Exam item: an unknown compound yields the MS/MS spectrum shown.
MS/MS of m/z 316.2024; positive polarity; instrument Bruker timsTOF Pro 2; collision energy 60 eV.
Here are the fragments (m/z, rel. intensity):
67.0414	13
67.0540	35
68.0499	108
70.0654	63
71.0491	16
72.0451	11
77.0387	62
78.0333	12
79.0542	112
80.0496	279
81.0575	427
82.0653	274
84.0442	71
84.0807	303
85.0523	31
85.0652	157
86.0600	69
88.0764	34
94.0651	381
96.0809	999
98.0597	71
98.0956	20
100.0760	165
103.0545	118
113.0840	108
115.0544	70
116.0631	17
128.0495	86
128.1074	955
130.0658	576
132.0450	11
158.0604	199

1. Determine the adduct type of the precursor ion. [M+H]+
2. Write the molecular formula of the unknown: C18H25N3O2
3. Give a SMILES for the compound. COC1CC(CN(C)Cc2cc3ccccc3[nH]c2=O)N(C)C1
